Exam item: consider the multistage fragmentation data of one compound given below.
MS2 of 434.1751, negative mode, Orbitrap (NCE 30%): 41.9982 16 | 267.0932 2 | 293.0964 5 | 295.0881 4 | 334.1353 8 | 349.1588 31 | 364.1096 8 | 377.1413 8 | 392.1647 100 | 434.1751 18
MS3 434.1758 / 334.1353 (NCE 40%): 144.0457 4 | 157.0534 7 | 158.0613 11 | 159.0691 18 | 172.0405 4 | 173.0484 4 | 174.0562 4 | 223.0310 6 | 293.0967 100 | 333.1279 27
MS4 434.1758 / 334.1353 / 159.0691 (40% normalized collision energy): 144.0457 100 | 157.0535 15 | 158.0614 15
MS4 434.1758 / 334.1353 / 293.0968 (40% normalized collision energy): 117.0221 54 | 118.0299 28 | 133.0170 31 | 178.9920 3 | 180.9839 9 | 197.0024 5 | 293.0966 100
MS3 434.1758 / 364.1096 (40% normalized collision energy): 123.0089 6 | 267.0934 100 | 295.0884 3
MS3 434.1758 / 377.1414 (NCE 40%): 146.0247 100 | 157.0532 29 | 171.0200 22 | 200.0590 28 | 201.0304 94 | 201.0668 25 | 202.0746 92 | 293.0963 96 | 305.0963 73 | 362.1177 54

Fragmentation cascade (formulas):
C21H28N3O5S-, minus C4H6NO2 gives C17H22N2O3S-, minus C3H5 gives C14H17N2O3S-
C21H28N3O5S-, minus C4H8N gives C17H20N2O5S-
{"adduct": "[M-H]-", "formula": "C21H29N3O5S", "smiles": "CCc1noc(NC(C)=O)c1-c1ccc(OC)c(S(=O)(=O)NC2CCCCCC2)c1", "name": "N-{4-[3-(CYCLOHEPTYLSULFAMOYL)-4-METHOXYPHENYL]-3-ETHYL-1,2-OXAZOL-5-YL}ACETAMIDE"}
